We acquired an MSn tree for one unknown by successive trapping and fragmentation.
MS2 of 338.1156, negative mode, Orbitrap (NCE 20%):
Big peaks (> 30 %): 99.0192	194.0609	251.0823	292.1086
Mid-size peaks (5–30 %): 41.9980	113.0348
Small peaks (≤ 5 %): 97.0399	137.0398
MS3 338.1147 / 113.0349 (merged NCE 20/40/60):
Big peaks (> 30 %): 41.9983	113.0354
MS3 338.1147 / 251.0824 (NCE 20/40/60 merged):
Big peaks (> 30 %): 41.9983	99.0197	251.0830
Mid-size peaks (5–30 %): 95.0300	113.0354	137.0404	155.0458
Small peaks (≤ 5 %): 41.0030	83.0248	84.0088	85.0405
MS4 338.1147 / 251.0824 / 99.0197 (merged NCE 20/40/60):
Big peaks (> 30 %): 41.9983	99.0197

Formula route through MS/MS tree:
C15H17FN3O5-, minus C11H12FNO3 gives C4H5N2O2-
Question: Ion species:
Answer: [M+HCOO]-
Question: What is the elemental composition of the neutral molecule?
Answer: C14H16FN3O3
Question: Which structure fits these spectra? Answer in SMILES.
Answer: Cc1nocc1NC(=O)NCC(C)(O)c1ccc(F)cc1
